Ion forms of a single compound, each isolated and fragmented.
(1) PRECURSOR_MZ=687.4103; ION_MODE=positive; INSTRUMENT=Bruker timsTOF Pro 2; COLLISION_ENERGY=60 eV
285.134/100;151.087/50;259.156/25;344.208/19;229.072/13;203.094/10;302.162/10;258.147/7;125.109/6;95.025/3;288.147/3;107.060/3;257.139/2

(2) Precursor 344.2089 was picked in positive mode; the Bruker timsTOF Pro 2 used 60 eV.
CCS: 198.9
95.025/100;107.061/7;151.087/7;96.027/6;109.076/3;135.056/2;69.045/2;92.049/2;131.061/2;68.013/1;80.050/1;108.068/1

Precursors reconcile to 343.2015 from 687.4103 as [2M+H]+; 343.2016 from 344.2089 as [M+H]+.
{"formula": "C18H25N5O2", "fragments": "from the [M+H]+ precursor, 151.087 C8H11N2O+, 109.076 C6H9N2+, 107.061 C6H7N2+, 95.025 C4H3N2O+", "name": "1-(2-methylpropyl)-N-(4-{[(propan-2-yl)carbamoyl]amino}phenyl)-1H-pyrazole-4-carboxamide", "smiles": "CC(C)Cn1cc(C(=O)Nc2ccc(NC(=O)NC(C)C)cc2)cn1"}
